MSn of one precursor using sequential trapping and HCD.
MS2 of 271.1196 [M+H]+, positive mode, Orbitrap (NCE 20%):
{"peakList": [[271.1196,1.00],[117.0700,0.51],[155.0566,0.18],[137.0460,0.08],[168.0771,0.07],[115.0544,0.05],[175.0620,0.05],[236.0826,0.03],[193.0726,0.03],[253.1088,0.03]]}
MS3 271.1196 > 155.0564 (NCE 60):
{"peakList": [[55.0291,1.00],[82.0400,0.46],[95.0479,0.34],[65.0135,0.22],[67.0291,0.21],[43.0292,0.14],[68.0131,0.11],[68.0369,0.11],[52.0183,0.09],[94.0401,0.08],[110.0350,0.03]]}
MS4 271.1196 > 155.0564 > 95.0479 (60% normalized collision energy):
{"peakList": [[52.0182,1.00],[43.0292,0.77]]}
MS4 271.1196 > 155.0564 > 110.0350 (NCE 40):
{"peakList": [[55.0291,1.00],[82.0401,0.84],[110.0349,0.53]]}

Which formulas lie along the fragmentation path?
C14H15N4O2+ -(C9H8)-> C5H7N4O2+ -(CH2NO2)-> C4H5N3+
C14H15N4O2+ -(C9H8)-> C5H7N4O2+ -(CH3NO)-> C4H4N3O+
Question: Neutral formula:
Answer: C14H14N4O2
Question: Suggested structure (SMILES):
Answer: O=C(NO)c1cnc(NC2(c3ccccc3)CC2)nc1
